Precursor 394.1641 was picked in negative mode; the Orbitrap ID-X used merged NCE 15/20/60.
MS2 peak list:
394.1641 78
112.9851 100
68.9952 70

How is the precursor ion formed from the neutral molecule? [M+Cl]-
Formula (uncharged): C18H25N5O3
